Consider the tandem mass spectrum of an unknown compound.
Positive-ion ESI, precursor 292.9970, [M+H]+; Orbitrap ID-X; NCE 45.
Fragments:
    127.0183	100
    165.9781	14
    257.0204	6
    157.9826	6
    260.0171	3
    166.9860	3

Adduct [M+H]+ -> M = 292.9970 - 1.0073 = 291.9897 Da
31 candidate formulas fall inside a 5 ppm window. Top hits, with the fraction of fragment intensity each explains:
C7H8ClF3N2O3S +0.3 ppm, 100%
C13H9ClN2S2 +0.5 ppm, 100%
C6H8F3N2O4PS +0.9 ppm, 95%
Rather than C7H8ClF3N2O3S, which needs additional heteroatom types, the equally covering C13H9ClN2S2 is selected (+0.5 ppm, RDBE 10).
Top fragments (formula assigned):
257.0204 C13H9N2S2+, loss of hydrogen chloride (ClH)
165.9781 C7H4NS2+, loss of C6H6ClN
157.9826 C6H5ClNS+, loss of C7H5NS
127.0183 C6H6ClN+, loss of C7H4NS2
This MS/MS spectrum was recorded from c1(Cl)cc(N)ccc1Sc1nc2ccccc2s1, which has the formula C13H9ClN2S2.
